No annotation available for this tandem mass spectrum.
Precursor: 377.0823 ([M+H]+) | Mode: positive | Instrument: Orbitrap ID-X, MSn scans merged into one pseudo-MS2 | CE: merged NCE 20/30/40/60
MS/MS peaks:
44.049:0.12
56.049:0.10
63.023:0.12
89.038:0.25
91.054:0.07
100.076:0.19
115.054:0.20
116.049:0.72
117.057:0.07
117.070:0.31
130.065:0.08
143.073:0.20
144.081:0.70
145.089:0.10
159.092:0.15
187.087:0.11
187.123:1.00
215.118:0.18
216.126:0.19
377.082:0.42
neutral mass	376.0745
fragments	187.123 C12H15N2+; 144.081 C10H10N+; 117.070 C9H9+; 116.049 C8H6N+; 89.038 C7H5+
formula	C19H18Cl2N2O2
smiles	CC(Oc1ccc(Cl)cc1Cl)C(=O)NN=C1CCCc2ccccc21
